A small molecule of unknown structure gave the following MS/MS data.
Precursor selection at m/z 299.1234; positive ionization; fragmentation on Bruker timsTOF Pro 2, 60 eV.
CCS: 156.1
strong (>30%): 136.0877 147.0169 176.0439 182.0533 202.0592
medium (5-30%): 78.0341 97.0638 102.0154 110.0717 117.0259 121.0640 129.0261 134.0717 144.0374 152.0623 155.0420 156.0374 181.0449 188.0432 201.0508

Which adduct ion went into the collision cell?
[M+H]+
Monoisotopic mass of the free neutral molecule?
298.1154
What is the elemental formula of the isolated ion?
C12H14F3N6+
Propose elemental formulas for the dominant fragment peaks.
202.0592 C8H7F3N3+, 182.0533 C8H6F2N3+, 176.0439 C6H5F3N3+, 147.0169 C5H2F3N2+, 136.0877 C7H10N3+
What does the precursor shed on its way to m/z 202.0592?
C4H7N3
Provide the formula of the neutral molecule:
C12H13F3N6
Give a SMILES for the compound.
Cc1nc2n(n1)CC(Nc1nccc(C(F)(F)F)n1)CC2
